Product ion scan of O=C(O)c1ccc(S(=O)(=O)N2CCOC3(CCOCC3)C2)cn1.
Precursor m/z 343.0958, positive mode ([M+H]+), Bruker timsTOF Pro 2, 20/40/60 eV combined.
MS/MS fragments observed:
         M/Z       I(rel)
     79.0548          3.6
     82.0656          3.1
     96.0812          3.7
     97.0653         38.9
    106.0292          3.9
    108.0809          4.8
    112.0764          9.3
    126.0920         14.4
    136.0072          3.8
    138.0923          3.1
    156.1026         27.1
    157.1100         20.0
    188.0017          6.8
    190.0543         63.5
    229.0285         10.0
    247.0389         38.1
    249.1235          3.8
    297.0909         34.4
    325.0859         30.6
    343.0963        100.0
